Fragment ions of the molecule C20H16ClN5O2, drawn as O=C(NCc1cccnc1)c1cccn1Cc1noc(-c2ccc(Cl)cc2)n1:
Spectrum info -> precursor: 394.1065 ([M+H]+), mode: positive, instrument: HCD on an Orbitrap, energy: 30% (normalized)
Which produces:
m/e | Abund | assignment
---: | ---: | ---:
80.0493 | 18.0 | C5H6N+
92.0494 | 6.7 | C6H6N+
105.0445 | 58.3 | C6H5N2+
109.0758 | 32.2 | C6H9N2+
121.0758 | 5.0 | C7H9N2+
134.0234 | 17.7 | 
135.0551 | 26.3 | C7H7N2O+
165.0213 | 56.4 | C8H6ClN2+
214.0973 | 42.1 | C12H12N3O+
223.0739 | 6.7 | 
232.0636 | 4.0 | C12H11ClN3+
242.0921 | 3.2 | 
258.0425 | 100.0 | C13H9ClN3O+
260.0582 | 26.1 | C13H11ClN3O+
286.0375 | 28.7 | C14H9ClN3O2+
394.1056 | 19.1 | C20H17ClN5O2+
